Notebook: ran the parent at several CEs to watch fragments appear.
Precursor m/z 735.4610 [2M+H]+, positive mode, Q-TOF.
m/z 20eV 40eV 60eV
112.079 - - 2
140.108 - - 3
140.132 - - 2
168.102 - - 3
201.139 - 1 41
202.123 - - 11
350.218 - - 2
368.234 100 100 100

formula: C22H29N3O2
smiles: CCC(=O)N1CCCC(C(=O)Nc2c(C(C)C)c(C)nc3ccccc23)C1
